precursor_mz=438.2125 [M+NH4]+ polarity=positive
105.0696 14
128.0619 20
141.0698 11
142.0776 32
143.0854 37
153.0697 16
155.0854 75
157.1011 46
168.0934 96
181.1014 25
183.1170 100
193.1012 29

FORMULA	C22H28O8
FRAGMENTS	193.1012 C15H13+; 183.1170 C14H15+; 181.1014 C14H13+
CLASS	Lipids and lipid-like molecules / Prenol lipids
NP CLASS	Terpenoids / Sesquiterpenoids
SMILES	C=C1C(=O)OC2C=C(C)C(OC(C)=O)CC=C(C)CC(OC(=O)C(=CCO)CO)C12
REPORTED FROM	Schkuhria pinnata, Eupatorium cannabinum, among others
INSTRUMENT	Orbitrap ID-X
COLLISION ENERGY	NCE 60%
